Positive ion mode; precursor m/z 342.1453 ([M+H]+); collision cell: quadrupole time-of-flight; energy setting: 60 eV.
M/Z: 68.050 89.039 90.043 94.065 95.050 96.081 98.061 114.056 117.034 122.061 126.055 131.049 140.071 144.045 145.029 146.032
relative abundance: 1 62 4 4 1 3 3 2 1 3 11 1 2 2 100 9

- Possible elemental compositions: C18H19N3O4 (+1.4 ppm), C15H20FN3O5 (-2.0 ppm), C16H18F3N3O2 (+8.5 ppm); 57 CHNOPSFCl formulas within 10 ppm
- What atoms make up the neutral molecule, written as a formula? C18H19N3O4
- Groups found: amide; lactam; benzene ring; furan
- Compound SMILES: CNC(=O)C1CC(=O)N(C2CN(C(=O)c3cc4ccccc4o3)C2)C1
- Title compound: 1-[1-(1-benzofuran-2-carbonyl)azetidin-3-yl]-N-methyl-5-oxopyrrolidine-3-carboxamide
